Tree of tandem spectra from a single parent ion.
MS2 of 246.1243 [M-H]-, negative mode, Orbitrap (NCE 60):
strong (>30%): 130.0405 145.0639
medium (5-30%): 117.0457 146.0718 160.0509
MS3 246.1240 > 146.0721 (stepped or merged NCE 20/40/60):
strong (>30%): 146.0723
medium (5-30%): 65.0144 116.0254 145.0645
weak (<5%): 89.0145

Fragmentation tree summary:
C13H16N3O2- -(C5H8O2)-> C8H8N3-
Formula: C13H17N3O2
Smiles: n1(C(C)(C)C)nc(C)c2c(C(=O)O)cc(C)nc21
